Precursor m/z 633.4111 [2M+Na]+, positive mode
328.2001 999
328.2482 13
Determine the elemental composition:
C17H27N3O2
Instrument:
Bruker timsTOF Pro 2
Which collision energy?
20 eV
CCS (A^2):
251.5
